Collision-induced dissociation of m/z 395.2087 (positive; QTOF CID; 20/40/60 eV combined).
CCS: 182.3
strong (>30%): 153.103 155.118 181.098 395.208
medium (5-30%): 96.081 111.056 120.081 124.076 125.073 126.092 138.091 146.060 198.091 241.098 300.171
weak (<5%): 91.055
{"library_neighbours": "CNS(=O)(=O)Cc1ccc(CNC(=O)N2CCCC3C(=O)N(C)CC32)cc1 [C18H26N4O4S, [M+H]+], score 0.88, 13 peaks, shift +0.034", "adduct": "[M+H]+", "neutral_mass": "394.2005", "formula": "C22H26N4O3", "fragments": "300.171 C17H22N3O2+, 241.098 C14H13N2O2+, 198.091 C13H12NO+, 181.098 C9H13N2O2+, 155.118 C8H15N2O+, 153.103 C8H13N2O+, 146.060 C9H8NO+, 124.076 C7H10NO+", "smiles": "CN1CC2C(CCCN2C(=O)NCc2ccc(Cn3ccccc3=O)cc2)C1=O"}
